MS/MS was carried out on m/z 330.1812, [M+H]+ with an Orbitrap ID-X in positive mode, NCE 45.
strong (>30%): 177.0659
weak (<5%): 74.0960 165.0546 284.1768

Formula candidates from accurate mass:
C18H23N3O3 (-0.1 ppm), C9H25FN7O3P (-0.4 ppm), C15H27ClF3NO (+1.8 ppm), C12H24N7O2P (+3.1 ppm), C15H30ClF2NS (-5.0 ppm); 17 CHNOPSFCl formulas within 5 ppm
What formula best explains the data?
C18H23N3O3
Key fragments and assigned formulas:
284.1768 C17H22N3O+; 165.0546 C9H9O3+
Candidate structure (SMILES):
Cc1cccc2nc(C(=O)N3CCCC(C(C)(C)C(=O)O)C3)cn12
